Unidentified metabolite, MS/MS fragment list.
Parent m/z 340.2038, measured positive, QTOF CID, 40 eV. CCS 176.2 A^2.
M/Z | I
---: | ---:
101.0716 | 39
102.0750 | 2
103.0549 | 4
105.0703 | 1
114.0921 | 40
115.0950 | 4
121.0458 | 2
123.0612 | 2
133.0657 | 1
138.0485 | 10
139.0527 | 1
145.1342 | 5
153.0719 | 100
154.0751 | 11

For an [M+H]+ ion, the uncharged species has mass 340.2038 - 1.0073 = 339.1965 Da.
Taking C17H26FN3O3 from the 30 candidates at 10 ppm (+2.1 ppm error, RDBE 6).
Main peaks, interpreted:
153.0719 C9H10FO+, loss of C8H17N3O2
145.1342 C7H17N2O+, loss of C10H10FNO2
114.0921 C6H12NO+, loss of C11H15FN2O2
101.0716 C4H9N2O+, loss of C13H18FNO2
Parts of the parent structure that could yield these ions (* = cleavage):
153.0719 *C(C)c1ccc(OC)c(F)c1
145.1342 *N(C)CCN1CCOCC1
114.0921 *CCN1CCOCC1
Final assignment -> 3-[1-(3-fluoro-4-methoxyphenyl)ethyl]-1-methyl-1-[2-(morpholin-4-yl)ethyl]urea, C17H26FN3O3, COc1ccc(C(C)NC(=O)N(C)CCN2CCOCC2)cc1F
